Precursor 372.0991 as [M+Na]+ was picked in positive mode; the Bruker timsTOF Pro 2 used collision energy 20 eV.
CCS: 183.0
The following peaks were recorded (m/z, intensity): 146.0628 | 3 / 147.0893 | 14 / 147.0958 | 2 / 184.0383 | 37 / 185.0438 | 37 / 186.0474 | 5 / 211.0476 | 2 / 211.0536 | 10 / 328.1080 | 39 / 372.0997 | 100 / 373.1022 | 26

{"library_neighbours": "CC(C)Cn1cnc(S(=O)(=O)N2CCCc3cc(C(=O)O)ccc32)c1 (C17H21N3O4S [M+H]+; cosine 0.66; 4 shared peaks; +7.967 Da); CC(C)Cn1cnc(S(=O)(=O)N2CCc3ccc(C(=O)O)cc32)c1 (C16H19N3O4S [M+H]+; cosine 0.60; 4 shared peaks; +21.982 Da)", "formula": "C16H19N3O4S", "name": "1-{[1-(2-methylpropyl)-1H-imidazol-4-yl]sulfonyl}-2,3-dihydro-1H-indole-7-carboxylic acid", "smiles": "CC(C)Cn1cnc(S(=O)(=O)N2CCc3cccc(C(=O)O)c32)c1"}
